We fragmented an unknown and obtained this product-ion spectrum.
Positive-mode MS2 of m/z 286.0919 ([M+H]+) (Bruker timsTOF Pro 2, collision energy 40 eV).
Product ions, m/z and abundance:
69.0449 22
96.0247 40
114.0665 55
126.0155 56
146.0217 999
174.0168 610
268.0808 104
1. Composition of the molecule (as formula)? C11H10F3N5O
2. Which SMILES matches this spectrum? Cc1nc(NC(=O)c2ccc(C(F)(F)F)nc2)n(C)n1
